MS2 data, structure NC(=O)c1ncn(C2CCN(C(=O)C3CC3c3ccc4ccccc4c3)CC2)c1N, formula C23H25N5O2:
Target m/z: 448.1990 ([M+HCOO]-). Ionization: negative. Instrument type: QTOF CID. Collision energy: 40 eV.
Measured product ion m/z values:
# m/z,Intensity,assignment
125.0467,100,C4H5N4O-
191.0934,11,C9H11N4O-
210.0918,10,C14H12NO-
108.0200,4,C4H2N3O-
